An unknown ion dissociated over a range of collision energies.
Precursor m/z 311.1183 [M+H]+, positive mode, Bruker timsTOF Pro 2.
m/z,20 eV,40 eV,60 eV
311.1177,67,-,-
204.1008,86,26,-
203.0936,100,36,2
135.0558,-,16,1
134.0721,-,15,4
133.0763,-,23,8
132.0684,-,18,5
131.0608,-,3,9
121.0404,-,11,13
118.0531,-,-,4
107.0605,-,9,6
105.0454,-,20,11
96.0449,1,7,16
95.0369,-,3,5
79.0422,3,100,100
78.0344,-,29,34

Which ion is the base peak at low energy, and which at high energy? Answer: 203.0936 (C10H11N4O+) and 79.0422 (C5H5N+), respectively.
FORMULA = C13H18N4O3S
SMILES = CCCS(=O)(=O)Nc1c(C)nn(C)c1Oc1cccnc1
NAME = N-[1,3-dimethyl-5-(pyridin-3-yloxy)-1H-pyrazol-4-yl]propane-1-sulfonamide
